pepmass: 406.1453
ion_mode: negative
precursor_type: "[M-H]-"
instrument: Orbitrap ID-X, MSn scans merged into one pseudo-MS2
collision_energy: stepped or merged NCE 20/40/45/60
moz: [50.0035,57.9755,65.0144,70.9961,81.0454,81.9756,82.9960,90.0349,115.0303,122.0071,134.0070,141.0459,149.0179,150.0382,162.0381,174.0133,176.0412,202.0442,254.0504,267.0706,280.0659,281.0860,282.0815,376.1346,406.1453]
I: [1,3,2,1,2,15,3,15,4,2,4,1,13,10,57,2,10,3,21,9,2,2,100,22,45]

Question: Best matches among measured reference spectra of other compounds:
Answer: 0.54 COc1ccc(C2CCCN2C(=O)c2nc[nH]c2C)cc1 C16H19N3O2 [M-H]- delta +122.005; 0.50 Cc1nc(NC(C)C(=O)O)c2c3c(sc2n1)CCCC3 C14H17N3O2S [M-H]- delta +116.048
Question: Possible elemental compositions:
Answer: C20H21N7OS (-0.6 ppm), C20H27ClN3O2P (-0.9 ppm), C11H21F4N7O5 (-3.6 ppm); 69 CHNOPSFCl formulas within 5 ppm
Question: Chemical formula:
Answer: C20H21N7OS
Question: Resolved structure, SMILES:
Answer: Cn1cc(C(CO)Nc2nc(-c3cnccn3)nc3sc4c(c23)CCCC4)cn1
